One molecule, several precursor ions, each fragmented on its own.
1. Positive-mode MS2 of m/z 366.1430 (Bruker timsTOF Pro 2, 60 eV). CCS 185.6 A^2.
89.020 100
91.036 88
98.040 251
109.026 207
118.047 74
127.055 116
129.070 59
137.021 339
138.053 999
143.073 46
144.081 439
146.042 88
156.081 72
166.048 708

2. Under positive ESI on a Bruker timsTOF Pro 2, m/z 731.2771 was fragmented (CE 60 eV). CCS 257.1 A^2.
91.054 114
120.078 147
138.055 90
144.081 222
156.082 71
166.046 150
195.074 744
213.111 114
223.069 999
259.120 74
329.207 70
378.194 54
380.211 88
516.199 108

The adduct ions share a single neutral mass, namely 365.1357 from 366.1430 as [M+H]+; 365.1349 from 731.2771 as [2M+H]+.
formula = C18H18F3N3O2
fragments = from the [M+H]+ precursor, 166.048 C6H7F3NO+; 144.081 C10H10N+; 138.053 C5H7F3N+; 137.021 C5H4F3O+; 98.040 C5H5FN+
smiles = O=C(CNC(=O)C1CNCC1C(F)(F)F)Nc1cccc2ccccc12
